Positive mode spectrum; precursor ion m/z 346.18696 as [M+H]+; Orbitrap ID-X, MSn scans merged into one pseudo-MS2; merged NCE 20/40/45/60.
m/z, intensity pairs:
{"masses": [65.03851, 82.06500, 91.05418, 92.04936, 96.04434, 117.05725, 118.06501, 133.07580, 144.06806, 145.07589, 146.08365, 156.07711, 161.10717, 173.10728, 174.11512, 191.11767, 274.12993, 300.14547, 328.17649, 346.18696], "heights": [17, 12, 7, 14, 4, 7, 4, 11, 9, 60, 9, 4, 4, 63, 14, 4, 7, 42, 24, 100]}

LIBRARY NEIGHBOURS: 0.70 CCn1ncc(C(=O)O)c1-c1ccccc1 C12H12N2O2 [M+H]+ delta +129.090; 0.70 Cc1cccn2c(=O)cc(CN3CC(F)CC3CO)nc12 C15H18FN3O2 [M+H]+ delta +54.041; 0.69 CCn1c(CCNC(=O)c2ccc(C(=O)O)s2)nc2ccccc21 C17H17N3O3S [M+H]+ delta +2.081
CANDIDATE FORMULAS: C14H27ClF3N3O (+0.6 ppm), C17H23N5O3 (-1.2 ppm), C17H26ClF2N3 (+3.9 ppm); 19 CHNOPSFCl formulas within 5 ppm
FORMULA: C17H23N5O3
FRAGMENTS: 328.17649 C17H22N5O2+; 300.14547 C15H18N5O2+; 173.10728 C11H13N2+; 145.07589 C9H9N2+; 65.03851 C5H5+
GROUPS: alcohol, methoxy, pyridine, piperidine, pyrimidine
SMILES: COc1cc(OC)nc(NCc2ccnc(N3CCCC(O)C3)c2)n1
